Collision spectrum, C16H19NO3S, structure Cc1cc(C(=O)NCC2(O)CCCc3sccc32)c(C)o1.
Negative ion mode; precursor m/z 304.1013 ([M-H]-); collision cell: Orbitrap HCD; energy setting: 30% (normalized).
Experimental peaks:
**dominant (above 30% of base peak)** 194.081 [C10H12NO3-] 284.073 286.089 [C16H16NO2S-]
**intermediate (5-30%)** 151.021 [C8H7OS-] 152.071 [C8H10NO2-] 304.100 [C16H18NO3S-]
